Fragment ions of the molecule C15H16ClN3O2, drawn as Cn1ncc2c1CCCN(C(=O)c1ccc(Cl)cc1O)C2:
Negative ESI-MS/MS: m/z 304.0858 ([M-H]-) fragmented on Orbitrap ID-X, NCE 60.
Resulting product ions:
mz,intensity
126.995,100
125.987,53
41.998,32
